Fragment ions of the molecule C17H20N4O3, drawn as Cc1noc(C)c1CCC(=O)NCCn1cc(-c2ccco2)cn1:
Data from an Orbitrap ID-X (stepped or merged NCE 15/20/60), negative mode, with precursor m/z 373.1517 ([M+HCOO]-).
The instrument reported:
above 30% of base peak: m/z 44.9977,133.0401 [C7H5N2O-],327.1462 [C17H19N4O3-]
below 5%: m/z 95.0496 [C6H7O-]
